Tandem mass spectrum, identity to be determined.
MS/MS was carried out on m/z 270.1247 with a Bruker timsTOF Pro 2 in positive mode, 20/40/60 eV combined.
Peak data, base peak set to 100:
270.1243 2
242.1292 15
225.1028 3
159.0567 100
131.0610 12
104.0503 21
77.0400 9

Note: [M+H-NH3]+ assumed; M = 270.1247 + 16.0193 = 286.1440 Da.
For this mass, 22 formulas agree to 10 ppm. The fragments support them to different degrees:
C12H19FN4O3 -0.5 ppm, 100%
C15H18N4O2 +3.5 ppm, 100%
C8H15FN10O +8.9 ppm, 100%
Tied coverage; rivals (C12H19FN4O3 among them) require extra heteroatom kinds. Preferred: C15H18N4O2, +3.5 ppm, RDBE 9.
Annotated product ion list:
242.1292 C14H16N3O+, loss of carbon monoxide (CO)
159.0567 C9H7N2O+, loss of C6H9NO
131.0610 C8H7N2+, loss of C7H9NO2
104.0503 C7H6N+, loss of C8H10N2O2
77.0400 C6H5+, loss of C9H11N3O2; phenyl
Portions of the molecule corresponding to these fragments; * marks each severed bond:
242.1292 *C1CCCCN1C(=O)c1cc(C)cc2c[nH]nc12
159.0567 *C(=O)c1cc(C)cc2c[nH]nc12
131.0610 *c1cc(C)cc2c[nH]nc12
Best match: Cc1cc(C(=O)N2CCCCC2C(N)=O)c2n[nH]cc2c1 [C15H18N4O2]
